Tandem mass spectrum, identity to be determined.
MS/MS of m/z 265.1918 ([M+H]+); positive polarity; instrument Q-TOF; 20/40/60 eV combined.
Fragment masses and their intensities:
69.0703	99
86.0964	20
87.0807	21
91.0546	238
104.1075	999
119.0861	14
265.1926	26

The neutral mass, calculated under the [M+H]+ assumption, is 265.1918 - 1.0073 = 264.1845 Da.
Considering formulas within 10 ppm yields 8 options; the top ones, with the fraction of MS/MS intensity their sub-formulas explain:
C8H24N8S +0.2 ppm, 82%
C12H25FN2O3 -1.5 ppm, 83%
C15H24N2O2 +2.8 ppm, 100%
C8H21FN8O +8.7 ppm, 83%
Taking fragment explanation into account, C15H24N2O2 ranks highest (+2.8 ppm; RDBE 5).
Fragment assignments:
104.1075 C5H14NO+, loss of C10H11NO
91.0546 C7H7+, loss of C8H18N2O2; benzyl/tropylium
69.0703 C5H9+, loss of C10H16N2O2
Likely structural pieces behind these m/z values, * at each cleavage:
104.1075 *NC(CO)C(C)C
91.0546 *C(*)c1ccccc1
69.0703 *CC(*)C(C)C
Annotation: CC(CNC(=O)NC(CO)C(C)C)c1ccccc1, C15H24N2O2
WARNING: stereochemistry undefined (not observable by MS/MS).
